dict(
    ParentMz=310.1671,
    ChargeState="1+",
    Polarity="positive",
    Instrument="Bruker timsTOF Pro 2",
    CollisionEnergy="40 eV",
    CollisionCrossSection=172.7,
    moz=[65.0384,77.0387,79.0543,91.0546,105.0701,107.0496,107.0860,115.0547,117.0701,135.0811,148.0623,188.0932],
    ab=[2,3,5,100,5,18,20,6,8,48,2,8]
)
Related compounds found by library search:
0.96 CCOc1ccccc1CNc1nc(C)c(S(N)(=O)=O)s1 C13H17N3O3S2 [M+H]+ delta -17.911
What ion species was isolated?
[M+H]+
Formula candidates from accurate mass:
C17H19N5O (+2.8 ppm), C9H20F5N5O (+3.3 ppm), C14H25F2NO2S (+7.8 ppm); 21 CHNOPSFCl formulas within 10 ppm
What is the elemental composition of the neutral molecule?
C17H19N5O
Composition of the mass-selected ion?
C17H20N5O+
Mass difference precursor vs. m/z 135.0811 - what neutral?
C8H9N5
Structure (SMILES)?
c1nc2c(NCc3ccccc3OCC)ncnc2n1C1CC1
